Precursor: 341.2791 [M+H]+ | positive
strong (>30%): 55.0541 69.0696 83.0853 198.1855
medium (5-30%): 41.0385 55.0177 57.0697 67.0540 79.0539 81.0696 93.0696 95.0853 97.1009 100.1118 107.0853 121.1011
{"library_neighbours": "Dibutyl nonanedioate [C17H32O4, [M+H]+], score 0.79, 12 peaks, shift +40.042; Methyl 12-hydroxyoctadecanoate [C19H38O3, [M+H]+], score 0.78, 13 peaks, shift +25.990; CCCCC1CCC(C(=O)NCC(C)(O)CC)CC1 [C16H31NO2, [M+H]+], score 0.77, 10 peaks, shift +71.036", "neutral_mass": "340.2726", "candidate_formulas": "C19H36N2O3 (-2.3 ppm), C12H33FN8O2 (+2.3 ppm), C17H35F3N2O (+4.9 ppm)", "formula": "C19H36N2O3", "fragments": "198.1855 C12H24NO+; 97.1009 C7H13+; 83.0853 C6H11+; 69.0696 C5H9+; 55.0541 C4H7+", "class": "Fatty Acyls / Fatty acids and conjugates", "smiles": "O=C(O)CCCCCCCCCCCNC(=O)NC1CCCCC1", "name": "CUDA", "instrument": "Orbitrap ID-X", "collision_energy": "NCE 60"}
